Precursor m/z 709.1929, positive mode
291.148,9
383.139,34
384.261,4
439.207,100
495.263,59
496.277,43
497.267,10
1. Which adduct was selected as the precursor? [2M+Na]+
2. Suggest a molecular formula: C16H22ClNO3S
3. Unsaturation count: 6
4. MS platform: Bruker timsTOF Pro 2
5. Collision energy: 60 eV
6. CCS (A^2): 287.6
